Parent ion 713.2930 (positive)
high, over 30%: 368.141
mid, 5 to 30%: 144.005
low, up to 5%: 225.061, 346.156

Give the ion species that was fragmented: [2M+Na]+
What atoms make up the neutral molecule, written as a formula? C18H23N3O2S
Key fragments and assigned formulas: 144.005 C6H3NNaO2+
Substructures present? amide, pyridine, piperidine, thiazole
Identify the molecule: 3-[4-(4-tert-butyl-1,3-thiazol-2-yl)piperidine-1-carbonyl]pyridin-2-ol
Propose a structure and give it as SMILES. CC(C)(C)c1csc(C2CCN(C(=O)c3cccnc3O)CC2)n1
MS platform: Bruker timsTOF Pro 2
CE: stepped 20/40/60 eV
Collision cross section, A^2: 266.8
